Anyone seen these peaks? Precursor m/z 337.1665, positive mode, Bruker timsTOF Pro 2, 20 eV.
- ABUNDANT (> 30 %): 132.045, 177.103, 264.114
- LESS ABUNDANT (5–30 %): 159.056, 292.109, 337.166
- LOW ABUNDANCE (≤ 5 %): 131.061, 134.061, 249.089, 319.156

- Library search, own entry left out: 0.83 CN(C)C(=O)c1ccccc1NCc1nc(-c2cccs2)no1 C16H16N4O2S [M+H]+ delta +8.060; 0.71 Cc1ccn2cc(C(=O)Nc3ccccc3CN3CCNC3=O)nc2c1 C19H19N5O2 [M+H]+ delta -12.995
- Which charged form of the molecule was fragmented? [M+H]+
- Mass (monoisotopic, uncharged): 336.1586
- State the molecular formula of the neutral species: C19H20N4O2
- Write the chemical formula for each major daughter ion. 292.109 C17H14N3O2+, 264.114 C16H14N3O+, 177.103 C10H13N2O+, 159.056 C9H7N2O+, 132.045 C8H6NO+
- What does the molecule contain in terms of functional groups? amide, aniline nitrogen, benzene ring
- In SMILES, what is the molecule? Cc1cccc(-c2noc(CNc3ccccc3C(=O)N(C)C)n2)c1
- Name: N,N-dimethyl-2-({[3-(3-methylphenyl)-1,2,4-oxadiazol-5-yl]methyl}amino)benzamide
